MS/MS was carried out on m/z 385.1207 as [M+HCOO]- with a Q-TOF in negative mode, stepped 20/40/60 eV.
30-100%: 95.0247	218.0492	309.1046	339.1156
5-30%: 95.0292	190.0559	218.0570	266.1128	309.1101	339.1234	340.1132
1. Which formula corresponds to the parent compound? C19H17FN2O3
2. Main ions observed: 339.1156 C19H16FN2O3-; 309.1046 C18H14FN2O2-; 190.0559 C10H7FN2O-; 95.0292 C6H4F-; 95.0247 C4H3N2O-
3. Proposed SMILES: OCC(NC(=O)Cc1coc(-c2ccc(F)cc2)n1)c1ccccc1
